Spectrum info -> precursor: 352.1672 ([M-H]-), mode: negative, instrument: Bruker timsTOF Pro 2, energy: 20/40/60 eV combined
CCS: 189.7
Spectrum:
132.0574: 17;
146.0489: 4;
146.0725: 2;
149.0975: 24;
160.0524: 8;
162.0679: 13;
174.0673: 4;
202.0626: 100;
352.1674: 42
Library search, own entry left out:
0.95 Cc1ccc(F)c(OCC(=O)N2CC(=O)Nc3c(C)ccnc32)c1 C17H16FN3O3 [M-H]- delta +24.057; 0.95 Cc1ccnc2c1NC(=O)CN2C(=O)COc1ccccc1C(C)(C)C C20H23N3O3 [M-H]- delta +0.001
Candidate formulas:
C20H23N3O3 (+1.5 ppm), C10H24FN9O2S (-3.7 ppm), C15H24ClN7O (+3.9 ppm), C16H29ClFNO4 (-6.9 ppm), C14H28ClN3O5 (+7.7 ppm); 48 CHNOPSFCl formulas within 10 ppm
Determine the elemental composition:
C20H23N3O3
PRECURSOR_FORMULA:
C20H22N3O3-
Determine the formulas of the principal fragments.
202.0626 C10H8N3O2-; 162.0679 C8H8N3O-; 160.0524 C8H6N3O-; 149.0975 C10H13O-; 132.0574 C7H6N3-
Loss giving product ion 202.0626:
C10H14O
What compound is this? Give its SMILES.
c12nccc(C)c1NC(=O)CN2C(=O)COc1ccccc1C(C)CC
